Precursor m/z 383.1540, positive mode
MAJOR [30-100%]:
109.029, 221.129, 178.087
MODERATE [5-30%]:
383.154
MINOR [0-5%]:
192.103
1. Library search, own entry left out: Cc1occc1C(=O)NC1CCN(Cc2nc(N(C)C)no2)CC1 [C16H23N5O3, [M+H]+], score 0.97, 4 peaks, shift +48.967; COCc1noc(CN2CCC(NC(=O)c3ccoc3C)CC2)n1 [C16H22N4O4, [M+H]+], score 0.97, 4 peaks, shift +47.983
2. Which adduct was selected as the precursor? [M+H]+
3. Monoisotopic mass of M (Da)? 382.1463
4. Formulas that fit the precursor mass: C20H22N4O2S (+1.0 ppm), C14H25Cl2FN6O (+4.3 ppm), C15H25F6O2P (-7.6 ppm), C23H24FO2P (-8.0 ppm); 113 CHNOPSFCl formulas within 10 ppm
5. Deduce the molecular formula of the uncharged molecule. C20H22N4O2S
6. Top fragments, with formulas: 221.129 C12H17N2O2+, 178.087 C10H12NO2+, 109.029 C6H5O2+
7. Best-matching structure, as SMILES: Cc1occc1C(=O)NC1CCN(Cc2nnc(-c3ccccc3)s2)CC1
8. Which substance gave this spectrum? 2-methyl-N-{1-[(5-phenyl-1,3,4-thiadiazol-2-yl)methyl]piperidin-4-yl}furan-3-carboxamide
9. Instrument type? Bruker timsTOF Pro 2
10. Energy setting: 20/40/60 eV combined
11. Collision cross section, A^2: 195.3
